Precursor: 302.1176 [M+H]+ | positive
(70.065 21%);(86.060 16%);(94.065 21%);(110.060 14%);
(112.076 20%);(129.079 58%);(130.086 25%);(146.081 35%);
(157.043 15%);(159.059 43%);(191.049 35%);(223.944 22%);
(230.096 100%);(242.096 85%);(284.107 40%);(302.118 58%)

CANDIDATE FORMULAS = C12H19N3O4S (+2.3 ppm), C15H18F3NS (-2.9 ppm), C17H16FNO3 (-3.6 ppm); 22 CHNOPSFCl formulas within 5 ppm
FORMULA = C12H19N3O4S
FRAGMENTS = 284.107 C12H18N3O3S+; 242.096 C10H16N3O2S+; 230.096 C9H16N3O2S+; 130.086 C6H12NO2+; 129.079 C6H11NO2+
SMILES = CC(C)c1ncc(S(=O)(=O)N(CCC(=O)O)C2CC2)[nH]1
INSTRUMENT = Orbitrap ID-X
COLLISION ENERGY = NCE 20%
